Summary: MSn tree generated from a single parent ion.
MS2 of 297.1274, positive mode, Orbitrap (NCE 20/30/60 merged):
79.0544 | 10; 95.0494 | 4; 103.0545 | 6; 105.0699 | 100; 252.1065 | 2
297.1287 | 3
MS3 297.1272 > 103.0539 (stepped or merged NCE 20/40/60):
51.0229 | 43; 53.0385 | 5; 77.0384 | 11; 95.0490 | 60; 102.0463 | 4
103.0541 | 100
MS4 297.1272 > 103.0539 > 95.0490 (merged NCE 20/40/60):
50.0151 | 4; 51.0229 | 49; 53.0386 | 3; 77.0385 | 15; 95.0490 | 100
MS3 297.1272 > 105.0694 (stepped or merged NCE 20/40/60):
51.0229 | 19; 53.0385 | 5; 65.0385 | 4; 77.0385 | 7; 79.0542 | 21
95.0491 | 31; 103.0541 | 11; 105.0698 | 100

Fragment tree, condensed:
C14H21N2O3S+ -(C6H14N2O3S)-> C8H7+
C14H21N2O3S+ -(C6H12N2O3S)-> C8H9+
1. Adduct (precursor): [M+H]+
2. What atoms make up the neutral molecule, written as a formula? C14H20N2O3S
3. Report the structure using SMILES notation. Cc1cccc(CNC2(C(N)=O)CCS(=O)(=O)CC2)c1
4. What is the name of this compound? 4-{[(3-methylphenyl)methyl]amino}-1,1-dioxo-1lambda6-thiane-4-carboxamide
